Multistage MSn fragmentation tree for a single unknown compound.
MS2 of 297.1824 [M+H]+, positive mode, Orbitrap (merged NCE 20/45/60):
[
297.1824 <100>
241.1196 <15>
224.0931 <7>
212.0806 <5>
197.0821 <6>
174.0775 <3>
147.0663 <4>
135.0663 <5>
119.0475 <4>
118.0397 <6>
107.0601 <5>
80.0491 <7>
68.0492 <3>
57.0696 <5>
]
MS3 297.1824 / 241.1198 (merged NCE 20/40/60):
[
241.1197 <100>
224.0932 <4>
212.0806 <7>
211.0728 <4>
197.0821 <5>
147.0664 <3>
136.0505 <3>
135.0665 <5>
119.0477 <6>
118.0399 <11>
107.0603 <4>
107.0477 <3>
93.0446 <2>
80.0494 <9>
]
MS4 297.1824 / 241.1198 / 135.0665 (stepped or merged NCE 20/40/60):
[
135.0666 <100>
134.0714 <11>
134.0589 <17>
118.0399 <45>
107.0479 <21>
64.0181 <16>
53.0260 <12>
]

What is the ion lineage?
C16H21N6+, minus C4H8 gives C12H13N6+, minus C6H6N2 gives C6H7N4+
{"formula": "C16H20N6", "smiles": "CC(C)Cn1ncc(Nc2ncnc3[nH]ccc23)c1C1CC1"}
